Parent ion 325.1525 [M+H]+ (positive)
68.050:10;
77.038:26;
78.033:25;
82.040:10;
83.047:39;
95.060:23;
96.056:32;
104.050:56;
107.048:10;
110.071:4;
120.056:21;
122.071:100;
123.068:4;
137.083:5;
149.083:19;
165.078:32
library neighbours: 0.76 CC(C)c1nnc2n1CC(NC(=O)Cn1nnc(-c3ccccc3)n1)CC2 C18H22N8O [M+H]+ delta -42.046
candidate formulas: C15H16N8O (+1.6 ppm), C12H17FN8O2 (-1.9 ppm), C15H24N4S2 (+3.0 ppm), C17H22F2N2S (-6.0 ppm); 44 CHNOPSFCl formulas within 10 ppm
formula: C15H16N8O
fragments: 165.078 C7H9N4O+, 122.071 C6H8N3+, 83.047 C5H7O+
diagnostic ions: 77.038 = phenyl
smiles: O=C(Cn1nnc(-c2ccccc2)n1)NC1CCc2ncnn2C1
instrument: Bruker timsTOF Pro 2
collision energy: 60 eV
ccs: 168.5
